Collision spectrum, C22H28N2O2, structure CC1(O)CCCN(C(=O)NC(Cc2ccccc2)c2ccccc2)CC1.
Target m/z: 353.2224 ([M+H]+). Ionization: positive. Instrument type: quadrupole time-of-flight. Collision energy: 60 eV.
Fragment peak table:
small peaks, up to 5%: 95.086 [C7H11+], 102.047 [C8H6+], 115.055, 152.062. mid-size peaks, 5 to 30%: 70.066 [C4H8N+], 77.039 [C6H5+], 83.086 [C6H11+], 112.113 [C7H14N+], 141.071, 153.070, 178.078 [C14H10+], 179.086 [C14H11+], 181.101 [C14H13+]. big peaks, over 30%: 103.055 [C8H7+], 165.070, 166.078.
